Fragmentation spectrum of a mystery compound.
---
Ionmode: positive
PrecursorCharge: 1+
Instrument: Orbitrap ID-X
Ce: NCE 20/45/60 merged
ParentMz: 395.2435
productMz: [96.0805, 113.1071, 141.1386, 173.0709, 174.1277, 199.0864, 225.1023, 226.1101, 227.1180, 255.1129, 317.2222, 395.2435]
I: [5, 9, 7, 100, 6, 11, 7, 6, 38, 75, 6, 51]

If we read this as [M+H]+, the neutral should be 395.2435 - 1.0073 = 394.2362 Da.
Accurate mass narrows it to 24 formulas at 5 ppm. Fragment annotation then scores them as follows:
C13H28F2N10O2 -0.6 ppm, 54%
C23H30N4O2 -1.7 ppm, 100%
C14H32FN8O2P -1.9 ppm, 54%
C16H27FN10O +2.3 ppm, 68%
C15H32ClFN8O -2.4 ppm, 52%
Final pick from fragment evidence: C23H30N4O2, at -1.7 ppm, RDBE 11.
Main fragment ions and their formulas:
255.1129 C15H15N2O2+, loss of C8H16N2
227.1180 C14H15N2O+, loss of C9H16N2O
225.1023 C14H13N2O+, loss of C9H18N2O
199.0864 C12H11N2O+, loss of C11H20N2O
173.0709 C10H9N2O+, loss of C13H22N2O
141.1386 C8H17N2+, loss of C15H14N2O2
113.1071 C6H13N2+, loss of C17H18N2O2
Structure: N1(C(=O)C2CCN(c3ccc4cccc(O)c4n3)CC2)CCC(N2CCCC2)C1 (C23H30N4O2).
